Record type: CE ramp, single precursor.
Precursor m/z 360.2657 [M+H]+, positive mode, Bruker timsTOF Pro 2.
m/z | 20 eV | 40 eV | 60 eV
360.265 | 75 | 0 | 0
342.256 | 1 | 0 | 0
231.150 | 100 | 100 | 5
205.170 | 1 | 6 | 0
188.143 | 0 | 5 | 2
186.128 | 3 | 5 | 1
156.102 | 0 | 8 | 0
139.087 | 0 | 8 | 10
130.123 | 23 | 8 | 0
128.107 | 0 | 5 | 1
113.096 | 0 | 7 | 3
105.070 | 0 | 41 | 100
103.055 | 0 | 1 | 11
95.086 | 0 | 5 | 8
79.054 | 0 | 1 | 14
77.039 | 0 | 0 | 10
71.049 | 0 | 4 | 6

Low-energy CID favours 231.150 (C14H19N2O+), whereas high-energy CID favours 105.070 (C8H9+).
fragments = 231.150 C14H19N2O+, 139.087 C7H11N2O+, 130.123 C7H16NO+, 105.070 C8H9+, 103.055 C8H7+, 79.054 C6H7+
formula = C21H33N3O2
smiles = C1CN(C(=O)NCC2CCN(CCc3ccccc3)C2)C(CC)(CO)C1
name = 2-ethyl-2-(hydroxymethyl)-N-{[1-(2-phenylethyl)pyrrolidin-3-yl]methyl}pyrrolidine-1-carboxamide
